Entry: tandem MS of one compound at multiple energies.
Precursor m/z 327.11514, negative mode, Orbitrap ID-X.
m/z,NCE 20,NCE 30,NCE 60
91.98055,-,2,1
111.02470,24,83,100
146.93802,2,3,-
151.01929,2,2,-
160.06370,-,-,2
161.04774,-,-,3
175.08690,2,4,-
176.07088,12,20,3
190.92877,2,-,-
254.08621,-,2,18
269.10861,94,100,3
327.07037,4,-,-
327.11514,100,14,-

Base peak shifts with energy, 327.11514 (C18H16FN2O3-) first, then 111.02470 (C6H4FO-) at the top of the ramp.
Which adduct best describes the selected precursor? [M-H]-. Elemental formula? C18H17FN2O3. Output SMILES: C(Oc1ccc(F)cc1)C(=O)Nc1ccc2c(c1)CCC(=O)N2C.
